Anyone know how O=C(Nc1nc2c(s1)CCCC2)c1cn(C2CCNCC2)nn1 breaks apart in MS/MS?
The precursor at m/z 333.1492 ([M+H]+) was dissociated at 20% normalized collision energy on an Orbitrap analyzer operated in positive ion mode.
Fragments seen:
peak_mz	relative abundance %	Annotation
56.0495	8.1	C3H6N+
58.0651	7.9	C3H8N+
70.0650	5.7	C4H8N+
82.0650	20.5	C5H8N+
84.0807	97.9	C5H10N+
113.1072	100.0
141.1022	10.0
150.1025	8.1
151.0865	37.8
155.0636	42.8	C7H11N2S+
181.0431	11.9	C8H9N2OS+
195.0586	9.2
207.0587	13.1
222.0697	49.5
224.0852	6.7
250.0757	16.8	C10H12N5OS+
277.1483	12.1
288.1168	8.1
305.1430	71.3
333.1490	79.3	C15H21N6OS+
